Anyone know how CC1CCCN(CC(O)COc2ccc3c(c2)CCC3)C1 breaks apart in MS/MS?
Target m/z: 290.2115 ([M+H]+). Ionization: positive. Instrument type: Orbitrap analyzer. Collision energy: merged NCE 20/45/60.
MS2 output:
strong (>30%): 112.1117 290.2116
medium (5-30%): 98.0961 138.1275 156.1381 173.0960
weak (<5%): 55.0539 58.0649 69.0695 140.1430 145.1010 147.0802
